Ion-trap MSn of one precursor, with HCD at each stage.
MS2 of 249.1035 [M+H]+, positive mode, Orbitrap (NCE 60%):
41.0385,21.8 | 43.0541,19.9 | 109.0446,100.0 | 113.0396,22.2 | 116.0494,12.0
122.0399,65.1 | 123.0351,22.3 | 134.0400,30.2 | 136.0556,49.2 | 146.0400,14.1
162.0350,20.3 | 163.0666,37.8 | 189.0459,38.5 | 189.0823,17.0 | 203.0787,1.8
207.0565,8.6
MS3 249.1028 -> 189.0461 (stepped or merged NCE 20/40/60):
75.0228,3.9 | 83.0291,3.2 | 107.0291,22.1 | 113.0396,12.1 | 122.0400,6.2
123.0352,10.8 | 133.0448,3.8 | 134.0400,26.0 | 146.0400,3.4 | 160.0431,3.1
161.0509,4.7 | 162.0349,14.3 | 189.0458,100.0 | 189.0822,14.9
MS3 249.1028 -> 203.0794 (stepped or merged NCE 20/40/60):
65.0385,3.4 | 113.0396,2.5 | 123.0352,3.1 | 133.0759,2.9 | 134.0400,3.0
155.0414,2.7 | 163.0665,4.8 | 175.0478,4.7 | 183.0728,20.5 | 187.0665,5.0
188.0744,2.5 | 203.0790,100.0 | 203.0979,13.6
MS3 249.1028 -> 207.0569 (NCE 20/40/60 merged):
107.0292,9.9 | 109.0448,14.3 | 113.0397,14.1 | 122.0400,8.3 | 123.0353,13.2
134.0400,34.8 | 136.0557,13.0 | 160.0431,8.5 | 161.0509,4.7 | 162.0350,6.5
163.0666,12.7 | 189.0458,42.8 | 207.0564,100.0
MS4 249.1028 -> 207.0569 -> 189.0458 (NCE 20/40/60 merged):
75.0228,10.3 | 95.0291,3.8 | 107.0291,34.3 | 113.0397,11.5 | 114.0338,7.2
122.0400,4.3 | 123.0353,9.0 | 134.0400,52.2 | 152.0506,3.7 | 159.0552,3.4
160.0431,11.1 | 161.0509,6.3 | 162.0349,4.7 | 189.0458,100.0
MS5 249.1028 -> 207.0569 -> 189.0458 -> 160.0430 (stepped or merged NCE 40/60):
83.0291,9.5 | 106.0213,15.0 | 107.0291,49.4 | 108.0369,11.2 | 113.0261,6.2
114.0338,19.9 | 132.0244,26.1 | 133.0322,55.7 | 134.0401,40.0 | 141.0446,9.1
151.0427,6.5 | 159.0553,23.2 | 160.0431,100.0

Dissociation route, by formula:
C13H14FN2O2+ -(C3H8O)-> C10H6FN2O+
C13H14FN2O2+ -(C3H6)-> C10H8FN2O2+ -(H2O)-> C10H6FN2O+ -(CHO)-> C9H5FN2+
{"formula": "C13H13FN2O2", "smiles": "CC(C)c1c(C(=O)O)cnn1-c1ccc(F)cc1"}
